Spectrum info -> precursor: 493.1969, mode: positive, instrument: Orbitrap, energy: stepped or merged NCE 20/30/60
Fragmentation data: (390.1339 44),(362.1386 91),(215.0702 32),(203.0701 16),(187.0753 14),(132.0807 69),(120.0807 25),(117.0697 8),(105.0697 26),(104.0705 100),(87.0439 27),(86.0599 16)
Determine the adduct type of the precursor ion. [M+H]+
Possible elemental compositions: C27H28N2O7 (-0.1 ppm), C25H28ClF3N4O (-1.5 ppm), C17H34F2N4O6S2 (+1.7 ppm), C19H34FN6O2PS2 (-2.0 ppm), C16H38ClN6O3PS2 (+4.7 ppm); 163 CHNOPSFCl formulas within 5 ppm
Give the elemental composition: C27H28N2O7
Identify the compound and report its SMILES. O=C(O)CCCNC(=O)C(Cc1ccccc1)NC(=O)COc1ccc2c3c(c(=O)oc2c1)CCC3
